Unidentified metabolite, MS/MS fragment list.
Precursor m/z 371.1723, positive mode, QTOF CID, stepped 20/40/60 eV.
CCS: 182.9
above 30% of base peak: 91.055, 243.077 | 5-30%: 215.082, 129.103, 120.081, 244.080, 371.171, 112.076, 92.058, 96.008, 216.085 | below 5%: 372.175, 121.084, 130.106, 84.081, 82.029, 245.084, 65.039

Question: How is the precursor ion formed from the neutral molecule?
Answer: [M+H]+
Question: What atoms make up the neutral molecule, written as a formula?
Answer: C19H22N4O4
Question: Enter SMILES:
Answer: O=C(N)C1CCN(C(=O)Cn2c(=O)ccn(Cc3ccccc3)c2=O)CC1
